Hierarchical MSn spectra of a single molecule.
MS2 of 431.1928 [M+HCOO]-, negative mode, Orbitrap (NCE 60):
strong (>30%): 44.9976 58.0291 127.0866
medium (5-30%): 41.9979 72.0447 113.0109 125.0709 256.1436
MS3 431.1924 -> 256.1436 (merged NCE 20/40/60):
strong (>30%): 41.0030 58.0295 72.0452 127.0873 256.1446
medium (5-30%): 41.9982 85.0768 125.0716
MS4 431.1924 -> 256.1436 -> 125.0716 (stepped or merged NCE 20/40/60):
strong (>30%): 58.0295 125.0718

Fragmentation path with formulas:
C21H27N4O6- -(C6H9NO5)-> C15H18N3O- -(C9H9N)-> C6H9N2O-
Elemental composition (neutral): C20H26N4O4. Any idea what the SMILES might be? COC(=O)C(C)NC(=O)N1CCN(C(=O)CCc2c[nH]c3ccccc23)CC1.
